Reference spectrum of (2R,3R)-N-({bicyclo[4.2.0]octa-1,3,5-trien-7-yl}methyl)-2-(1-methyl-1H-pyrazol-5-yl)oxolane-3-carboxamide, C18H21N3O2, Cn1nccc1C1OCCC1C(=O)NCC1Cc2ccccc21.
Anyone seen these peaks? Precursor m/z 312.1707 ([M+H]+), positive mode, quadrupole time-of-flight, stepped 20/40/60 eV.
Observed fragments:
(312.1710 : 100) C18H22N3O2+, (153.1027 : 53) C8H13N2O+, (115.0546 : 25) C9H7+
(117.0648 : 22), (135.0923 : 18) C8H11N2+, (142.0654 : 16) C10H8N+
(134.0966 : 13) C9H12N+, (151.0871 : 12) C8H11N2O+, (176.1075 : 11) C11H14NO+
(95.0615 : 11) C5H7N2+, (91.0543 : 11) C7H7+, (123.0920 : 10) C7H11N2+
(160.0763 : 10) C10H10NO+, (179.0820 : 9) C9H11N2O2+, (143.0732 : 9) C10H9N+
(83.0604 : 9) C4H7N2+, (105.0700 : 8) C8H9+
